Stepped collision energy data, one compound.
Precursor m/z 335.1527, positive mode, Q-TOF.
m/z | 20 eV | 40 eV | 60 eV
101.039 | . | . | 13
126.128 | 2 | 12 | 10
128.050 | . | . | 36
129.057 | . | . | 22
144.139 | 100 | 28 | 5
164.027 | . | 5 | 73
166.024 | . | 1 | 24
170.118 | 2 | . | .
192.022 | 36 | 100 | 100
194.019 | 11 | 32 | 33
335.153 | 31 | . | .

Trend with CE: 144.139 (C8H18NO+) dominant early, 192.022 (C10H7ClNO+) dominant late.
Q: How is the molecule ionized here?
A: [M+H]+
Q: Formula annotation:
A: C18H23ClN2O2
Q: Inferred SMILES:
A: CCC1(CO)CCCN(C(=O)c2c(C)[nH]c3ccc(Cl)cc23)C1
